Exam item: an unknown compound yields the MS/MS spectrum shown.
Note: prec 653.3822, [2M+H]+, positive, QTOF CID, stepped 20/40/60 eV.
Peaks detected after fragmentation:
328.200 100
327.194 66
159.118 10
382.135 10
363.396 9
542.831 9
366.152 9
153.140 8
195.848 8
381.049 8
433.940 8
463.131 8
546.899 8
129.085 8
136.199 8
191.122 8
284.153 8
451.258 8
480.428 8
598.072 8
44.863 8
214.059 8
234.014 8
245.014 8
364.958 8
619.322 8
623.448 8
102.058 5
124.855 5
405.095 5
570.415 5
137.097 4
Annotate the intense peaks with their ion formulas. 327.194 C17H23N6O+, 284.153 C15H18N5O+. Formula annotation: C17H22N6O. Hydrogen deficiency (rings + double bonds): 10. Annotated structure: CCc1cc(N2CCC(NC(=O)Nc3cccnc3)CC2)ncn1.
